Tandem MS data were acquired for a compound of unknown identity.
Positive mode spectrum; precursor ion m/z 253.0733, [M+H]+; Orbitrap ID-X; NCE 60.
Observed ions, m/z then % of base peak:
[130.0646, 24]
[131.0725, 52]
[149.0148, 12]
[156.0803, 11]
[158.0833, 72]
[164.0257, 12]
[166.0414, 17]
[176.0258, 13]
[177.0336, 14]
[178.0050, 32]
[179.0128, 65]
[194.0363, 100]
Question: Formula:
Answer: C12H13ClN2O2
Question: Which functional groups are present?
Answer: ester, methoxy, primary amine, benzene ring, indole, aryl chloride
Question: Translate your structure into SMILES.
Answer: COC(=O)C(N)Cc1c[nH]c2c(Cl)cccc12
